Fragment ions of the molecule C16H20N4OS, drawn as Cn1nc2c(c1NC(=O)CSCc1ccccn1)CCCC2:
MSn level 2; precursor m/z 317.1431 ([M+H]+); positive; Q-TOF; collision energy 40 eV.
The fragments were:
[92.050,14] C6H6N+; [94.066,6] C6H8N+; [110.071,5] C5H8N3+; [121.077,2] C7H9N2+; [124.022,62] C6H6NS+; [127.033,3]; [135.092,3] C8H11N2+; [138.038,59] C7H8NS+; [149.109,2]; [150.103,15] C8H12N3+; [151.111,16]; [152.119,71] C8H14N3+; [164.119,2] C9H14N3+; [166.033,6] C8H8NOS+; [169.080,48]; [176.119,5] C10H14N3+; [178.098,30] C9H12N3O+; [194.130,20] C10H16N3O+; [196.091,100] C9H14N3S+; [224.086,65] C10H14N3OS+
Collision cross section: 178.0
